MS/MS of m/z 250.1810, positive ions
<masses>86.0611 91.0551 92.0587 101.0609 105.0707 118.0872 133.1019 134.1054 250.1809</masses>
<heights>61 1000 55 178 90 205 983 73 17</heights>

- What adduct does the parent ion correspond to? [M+H]+
- Formula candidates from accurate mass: C8H23N7S (+0.6 ppm), C12H24FNO3 (-1.2 ppm), C15H23NO2 (+3.4 ppm), C10H24ClN5 (+6.8 ppm), C8H20FN7O (+9.6 ppm)
- Give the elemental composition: C15H23NO2
- Annotate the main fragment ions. 133.1019 C10H13+; 118.0872 C5H12NO2+; 91.0551 C7H7+
- Motif-indicating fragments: 91.0551 = benzyl/tropylium
- Inferred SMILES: C(NC(=O)CC(C)OC)(c1ccccc1)C(C)C
- Instrument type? Bruker timsTOF Pro 2
- CE: 20 eV
- Collision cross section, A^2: 160.7
